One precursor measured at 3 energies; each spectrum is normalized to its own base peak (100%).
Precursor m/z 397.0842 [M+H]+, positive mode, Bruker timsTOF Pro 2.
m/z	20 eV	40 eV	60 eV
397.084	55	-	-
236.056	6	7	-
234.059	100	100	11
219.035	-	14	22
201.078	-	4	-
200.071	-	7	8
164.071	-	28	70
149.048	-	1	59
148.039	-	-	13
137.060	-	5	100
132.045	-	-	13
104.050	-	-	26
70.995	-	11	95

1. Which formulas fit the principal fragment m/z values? 137.060 C8H9O2+
2. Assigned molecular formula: C18H15F3N2O3S
3. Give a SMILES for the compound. COc1cccc(-c2nc(Cn3cccc(C(F)(F)F)c3=O)cs2)c1OC
4. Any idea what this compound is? 1-{[2-(2,3-dimethoxyphenyl)-1,3-thiazol-4-yl]methyl}-3-(trifluoromethyl)-1,2-dihydropyridin-2-one
